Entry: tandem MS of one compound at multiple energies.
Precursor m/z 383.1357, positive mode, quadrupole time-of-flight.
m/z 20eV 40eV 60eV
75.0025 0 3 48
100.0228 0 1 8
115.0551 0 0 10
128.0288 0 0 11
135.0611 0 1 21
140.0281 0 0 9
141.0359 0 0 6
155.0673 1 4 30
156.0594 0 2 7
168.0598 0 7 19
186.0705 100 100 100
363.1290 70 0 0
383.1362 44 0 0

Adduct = [M+H]+
Fragments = 363.1290 C17H20FN4O2S+; 155.0673 C9H9F2+
Formula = C17H20F2N4O2S
Smiles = CC(F)(F)c1cccc(CNC(=O)Nc2nnc(C3CCOCC3)s2)c1
